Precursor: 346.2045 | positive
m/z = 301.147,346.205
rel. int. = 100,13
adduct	[M+H]+
neutral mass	345.1965
formula	C18H24FN5O
fragments	301.147 C16H18FN4O+
neutral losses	C2H7N (dimethylamine or ethylamine) to 301.147
smiles	CN(C)C(CNc1cc(N2CCOCC2)ncn1)c1ccc(F)cc1
name	N-[2-(dimethylamino)-2-(4-fluorophenyl)ethyl]-6-(morpholin-4-yl)pyrimidin-4-amine
instrument	Bruker timsTOF Pro 2
collision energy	20 eV
ccs	185.4
